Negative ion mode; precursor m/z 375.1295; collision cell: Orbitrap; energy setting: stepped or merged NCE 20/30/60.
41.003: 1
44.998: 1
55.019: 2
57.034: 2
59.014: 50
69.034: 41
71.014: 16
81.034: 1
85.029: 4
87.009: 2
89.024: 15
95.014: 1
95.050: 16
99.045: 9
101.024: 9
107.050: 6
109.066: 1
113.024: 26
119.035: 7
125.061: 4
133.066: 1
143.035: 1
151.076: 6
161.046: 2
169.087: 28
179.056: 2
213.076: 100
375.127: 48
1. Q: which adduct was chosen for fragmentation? [M-H]-
2. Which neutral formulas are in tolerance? C16H24O10 (-0.5 ppm), C11H21N8O5P (-1.3 ppm), C21H26ClO2P (+2.3 ppm), C13H16F4N8O (-4.1 ppm); 54 CHNOPSFCl formulas within 5 ppm
3. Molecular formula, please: C16H24O10
4. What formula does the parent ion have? C16H23O10-
5. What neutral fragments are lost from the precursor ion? C6H10O5 (an anhydrohexose) to 213.076
6. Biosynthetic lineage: Terpenoids > Monoterpenoids
7. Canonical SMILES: CC1C(O)CC2C(C(=O)O)=COC(OC3OC(CO)C(O)C(O)C3O)C21
8. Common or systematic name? Loganic acid
9. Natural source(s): Strychnos lucida, Strychnos nux-vomica and others
